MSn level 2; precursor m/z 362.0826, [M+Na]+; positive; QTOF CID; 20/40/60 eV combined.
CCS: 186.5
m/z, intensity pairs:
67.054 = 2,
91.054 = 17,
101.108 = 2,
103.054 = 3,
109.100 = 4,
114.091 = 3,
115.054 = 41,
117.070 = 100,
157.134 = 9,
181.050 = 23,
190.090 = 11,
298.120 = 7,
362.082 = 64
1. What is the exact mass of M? 339.0929
2. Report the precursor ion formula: C19H17NNaO3S+
3. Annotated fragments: 181.050 C10H8NNaO+, 117.070 C9H9+, 115.054 C9H7+, 91.054 C7H7+
4. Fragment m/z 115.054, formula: C9H7+
5. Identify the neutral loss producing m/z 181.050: C9H9O2S
6. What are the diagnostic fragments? 91.054 = benzyl/tropylium
7. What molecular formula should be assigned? C19H17NO3S
8. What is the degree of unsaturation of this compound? 12
9. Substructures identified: benzene ring
10. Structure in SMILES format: O=S(=O)(CC=Cc1ccccc1)Cc1coc(-c2ccccc2)n1
11. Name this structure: 2-phenyl-4-[(3-phenylprop-2-ene-1-sulfonyl)methyl]-1,3-oxazole
